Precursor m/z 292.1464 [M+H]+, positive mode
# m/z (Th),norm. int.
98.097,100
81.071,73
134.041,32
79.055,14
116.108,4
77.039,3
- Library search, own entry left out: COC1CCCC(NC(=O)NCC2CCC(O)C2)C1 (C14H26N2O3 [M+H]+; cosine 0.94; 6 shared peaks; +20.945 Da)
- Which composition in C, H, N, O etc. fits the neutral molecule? C15H18FN3O2
- Label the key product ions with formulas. 134.041 C8H5FN+; 116.108 C6H14NO+; 98.097 C6H12N+; 81.071 C6H9+; 77.039 C6H5+
- Which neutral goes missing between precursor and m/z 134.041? C7H14N2O2
- Any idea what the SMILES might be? N#Cc1ccc(F)c(CNC(=O)NC2CCCCC2O)c1
- Which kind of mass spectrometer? Bruker timsTOF Pro 2
- Energy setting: 40 eV
- CCS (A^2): 171.8
